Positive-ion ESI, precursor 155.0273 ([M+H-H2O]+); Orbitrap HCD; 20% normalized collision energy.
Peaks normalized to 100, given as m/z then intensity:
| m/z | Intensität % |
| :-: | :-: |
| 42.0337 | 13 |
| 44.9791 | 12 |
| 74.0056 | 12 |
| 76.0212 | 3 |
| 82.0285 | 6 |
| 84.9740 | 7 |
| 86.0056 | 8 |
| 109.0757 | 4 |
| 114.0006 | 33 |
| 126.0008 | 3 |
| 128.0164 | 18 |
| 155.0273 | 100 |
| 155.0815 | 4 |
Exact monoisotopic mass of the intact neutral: 172.0306
PRECURSOR_FORMULA: C6H7N2OS+
Write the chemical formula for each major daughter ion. 128.0164 C5H6NOS+; 114.0006 C4H4NOS+; 86.0056 C3H4NS+
Give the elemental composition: C6H8N2O2S
Number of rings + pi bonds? 4
Assigned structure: CNc1snc(C)c1C(=O)O
